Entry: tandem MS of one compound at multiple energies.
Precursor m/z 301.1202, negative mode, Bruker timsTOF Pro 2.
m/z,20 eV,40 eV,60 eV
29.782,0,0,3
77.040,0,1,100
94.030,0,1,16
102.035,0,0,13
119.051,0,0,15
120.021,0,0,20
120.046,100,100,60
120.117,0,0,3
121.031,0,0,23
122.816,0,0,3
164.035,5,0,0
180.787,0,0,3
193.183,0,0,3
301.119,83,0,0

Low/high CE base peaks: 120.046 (C7H6NO-) / 77.040 (C6H5-).
In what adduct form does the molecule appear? [M-H]-
Fragmentation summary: 121.031 C7H5O2-, 120.046 C7H6NO-, 120.021 C7H4O2-, 119.051 C8H7O-, 102.035 C7H4N-, 94.030 C5H4NO-, 77.040 C6H5-
Elemental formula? C16H18N2O4
Identify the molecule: 3-{[(3,5-diethyl-1,2-oxazol-4-yl)methyl]carbamoyl}benzoic acid
Which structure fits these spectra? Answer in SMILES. C(=O)(NCc1c(CC)noc1CC)c1cccc(C(=O)O)c1
